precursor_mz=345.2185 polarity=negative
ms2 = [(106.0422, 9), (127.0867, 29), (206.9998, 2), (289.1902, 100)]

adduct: [M-H]-
neutral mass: 346.2256
formula: C20H30N2O3
smiles: CCCOc1ccc(CNC(=O)C2CCCCN2C(=O)CC)c(C)c1
instrument: Bruker timsTOF Pro 2
collision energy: 20/40/60 eV combined
ccs: 196.2
